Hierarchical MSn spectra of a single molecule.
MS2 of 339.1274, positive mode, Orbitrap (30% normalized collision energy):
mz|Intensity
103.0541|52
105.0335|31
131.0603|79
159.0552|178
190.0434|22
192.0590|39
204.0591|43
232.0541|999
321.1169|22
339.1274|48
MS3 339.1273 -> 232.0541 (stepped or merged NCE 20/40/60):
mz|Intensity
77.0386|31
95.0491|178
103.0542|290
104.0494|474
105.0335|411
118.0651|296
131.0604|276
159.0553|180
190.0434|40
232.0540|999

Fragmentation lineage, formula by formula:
C18H19N4OS+ -(C7H9N)-> C11H10N3OS+
1. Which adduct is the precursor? [M+H]+
2. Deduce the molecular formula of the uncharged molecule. C18H18N4OS
3. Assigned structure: c1(NC(=O)CSc2nnc(-c3ccccc3)n2C)ccc(C)cc1
